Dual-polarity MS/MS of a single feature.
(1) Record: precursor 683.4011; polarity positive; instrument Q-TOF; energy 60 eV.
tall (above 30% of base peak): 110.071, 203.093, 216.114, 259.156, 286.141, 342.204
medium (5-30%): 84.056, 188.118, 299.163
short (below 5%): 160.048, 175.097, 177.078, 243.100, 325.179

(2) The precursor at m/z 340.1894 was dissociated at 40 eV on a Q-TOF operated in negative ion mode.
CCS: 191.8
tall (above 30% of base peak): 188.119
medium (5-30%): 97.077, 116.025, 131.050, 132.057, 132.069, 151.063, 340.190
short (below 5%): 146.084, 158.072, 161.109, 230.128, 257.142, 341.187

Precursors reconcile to 341.1969 from 683.4011 as [2M+H]+, 341.1967 from 340.1894 as [M-H]-.
Question: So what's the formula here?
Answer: C17H23N7O
Question: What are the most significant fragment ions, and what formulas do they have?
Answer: from the [2M+H]+ precursor, 342.204 C17H24N7O+, 286.141 C13H16N7O+, 216.114 C12H14N3O+, 203.093 C10H11N4O+, 110.071 C5H8N3+
Question: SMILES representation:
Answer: CCC(C)n1ncc2c(C(=O)NC(C)c3nncn3C)cc(C)nc21
